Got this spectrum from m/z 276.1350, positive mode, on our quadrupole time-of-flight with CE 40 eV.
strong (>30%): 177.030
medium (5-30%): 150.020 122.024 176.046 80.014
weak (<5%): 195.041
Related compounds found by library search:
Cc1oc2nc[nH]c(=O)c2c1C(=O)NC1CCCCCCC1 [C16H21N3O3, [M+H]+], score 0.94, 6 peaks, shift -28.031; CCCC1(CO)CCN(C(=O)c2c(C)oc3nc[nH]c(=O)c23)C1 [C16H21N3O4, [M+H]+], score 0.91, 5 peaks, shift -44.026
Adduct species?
[M+H]+
Neutral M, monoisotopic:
275.1270
What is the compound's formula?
C14H17N3O3
Peak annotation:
177.030 C8H5N2O3+, 176.046 C8H6N3O2+
So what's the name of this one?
N-(1-cyclopropylpropan-2-yl)-6-methyl-4-oxo-3H,4H-furo[2,3-d]pyrimidine-5-carboxamide
What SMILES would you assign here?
Cc1oc2nc[nH]c(=O)c2c1C(=O)NC(C)CC1CC1
